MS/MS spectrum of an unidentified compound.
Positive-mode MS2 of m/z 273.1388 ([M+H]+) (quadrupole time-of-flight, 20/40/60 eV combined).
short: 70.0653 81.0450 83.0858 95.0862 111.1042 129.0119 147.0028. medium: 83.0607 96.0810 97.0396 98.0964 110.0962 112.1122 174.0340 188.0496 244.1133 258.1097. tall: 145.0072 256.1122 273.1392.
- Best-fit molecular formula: C11H20N4O2S
- Report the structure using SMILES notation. CC1CCCN(S(=O)(=O)c2cnn(C)c2)C1CN
